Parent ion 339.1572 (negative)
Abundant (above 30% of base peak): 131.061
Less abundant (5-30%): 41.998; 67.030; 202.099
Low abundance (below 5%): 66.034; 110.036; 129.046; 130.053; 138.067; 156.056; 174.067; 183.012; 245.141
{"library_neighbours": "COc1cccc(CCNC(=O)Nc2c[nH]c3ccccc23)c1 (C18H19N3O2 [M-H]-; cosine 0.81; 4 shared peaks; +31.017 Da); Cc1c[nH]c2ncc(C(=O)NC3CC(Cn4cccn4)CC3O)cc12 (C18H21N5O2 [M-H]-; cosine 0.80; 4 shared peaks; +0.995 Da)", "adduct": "[M-H]-", "formula": "C17H20N6O2", "fragments": "245.141 C13H17N4O-, 202.099 C11H12N3O-, 156.056 C9H6N3-, 131.061 C8H7N2-, 67.030 C3H3N2-, 41.998 CNO-", "groups": "amide; benzene ring; pyrazole", "smiles": "CCN(CCNC(=O)c1ccn[nH]1)C(=O)c1cc(C)cc2cn[nH]c12", "instrument": "Orbitrap ID-X", "collision_energy": "60% (normalized)"}
